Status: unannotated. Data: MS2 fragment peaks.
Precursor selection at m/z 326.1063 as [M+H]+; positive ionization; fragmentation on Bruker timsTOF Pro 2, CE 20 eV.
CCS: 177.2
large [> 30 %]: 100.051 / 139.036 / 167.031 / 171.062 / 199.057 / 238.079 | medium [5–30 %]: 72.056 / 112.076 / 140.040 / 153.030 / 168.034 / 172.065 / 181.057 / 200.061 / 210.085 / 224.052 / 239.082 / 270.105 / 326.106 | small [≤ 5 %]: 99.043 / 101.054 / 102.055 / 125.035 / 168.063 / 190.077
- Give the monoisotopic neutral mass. 325.0986
- Precursor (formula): C13H14F2N5O3+
- MS2 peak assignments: 224.052 C11H8F2NO2+, 199.057 C10H9F2O2+, 171.062 C9H9F2O+, 167.031 C9H5F2O+, 139.036 C8H5F2+
- Mass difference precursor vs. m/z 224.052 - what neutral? C2H6N4O
- Formula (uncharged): C13H13F2N5O3
- Sum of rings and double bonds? 9
- Substructure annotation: ester; amide; methoxy; benzene ring; aryl fluoride
- Inferred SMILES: COC(=O)C(C)(NC(=O)Cn1cnnn1)c1cc(F)ccc1F
- Compound: methyl 2-(2,5-difluorophenyl)-2-[2-(1H-1,2,3,4-tetrazol-1-yl)acetamido]propanoate
